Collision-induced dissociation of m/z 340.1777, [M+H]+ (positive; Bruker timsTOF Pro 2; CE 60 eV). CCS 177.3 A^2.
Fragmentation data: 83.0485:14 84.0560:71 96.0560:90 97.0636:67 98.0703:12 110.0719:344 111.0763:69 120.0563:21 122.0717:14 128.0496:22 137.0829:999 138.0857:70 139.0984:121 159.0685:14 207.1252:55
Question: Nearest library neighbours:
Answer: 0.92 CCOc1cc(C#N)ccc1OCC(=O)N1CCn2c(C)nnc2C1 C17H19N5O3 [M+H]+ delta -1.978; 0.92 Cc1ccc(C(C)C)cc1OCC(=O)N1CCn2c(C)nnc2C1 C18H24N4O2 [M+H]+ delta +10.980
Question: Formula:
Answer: C18H21N5O2
Question: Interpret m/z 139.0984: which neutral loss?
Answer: C12H11NO2
Question: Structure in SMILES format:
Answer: C(Oc1ccccc1C#N)(C(=O)N1CCn2c(C)nnc2C1)C(C)C
